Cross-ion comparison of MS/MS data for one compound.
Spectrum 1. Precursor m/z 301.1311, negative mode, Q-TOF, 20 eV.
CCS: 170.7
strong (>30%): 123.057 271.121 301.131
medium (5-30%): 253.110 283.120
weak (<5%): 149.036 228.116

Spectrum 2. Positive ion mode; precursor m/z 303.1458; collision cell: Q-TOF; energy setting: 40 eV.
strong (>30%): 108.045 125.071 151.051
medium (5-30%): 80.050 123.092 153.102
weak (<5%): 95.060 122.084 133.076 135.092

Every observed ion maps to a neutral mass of 302.1384 from 301.1311 as [M-H]-, 302.1385 from 303.1458 as [M+H]+.
1. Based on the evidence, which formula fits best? C15H18N4O3
2. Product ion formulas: from the [M+H]+ precursor, 153.102 C8H13N2O+, 151.051 C7H7N2O2+, 125.071 C6H9N2O+, 108.045 C6H6NO+, 80.050 C5H6N+
3. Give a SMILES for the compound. C1CC(C(=O)Nc2nc(C)ccc2O)C(c2ccnn2C)O1
